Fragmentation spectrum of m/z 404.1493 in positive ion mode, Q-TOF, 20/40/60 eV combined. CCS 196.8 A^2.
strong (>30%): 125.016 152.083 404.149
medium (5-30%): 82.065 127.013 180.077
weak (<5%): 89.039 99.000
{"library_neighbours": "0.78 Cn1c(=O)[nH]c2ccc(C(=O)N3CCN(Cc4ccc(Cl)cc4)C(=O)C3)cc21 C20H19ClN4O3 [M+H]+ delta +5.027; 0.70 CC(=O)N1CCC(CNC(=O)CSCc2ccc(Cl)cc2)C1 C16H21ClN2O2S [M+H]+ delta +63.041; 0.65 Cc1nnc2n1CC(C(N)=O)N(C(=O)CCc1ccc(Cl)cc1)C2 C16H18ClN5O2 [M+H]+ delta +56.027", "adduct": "[M+H]+", "formula": "C19H22ClN5O3", "smiles": "O=C(Cn1nc2n(c1=O)CCCC2)N1CCN(Cc2ccc(Cl)cc2)C(=O)C1"}
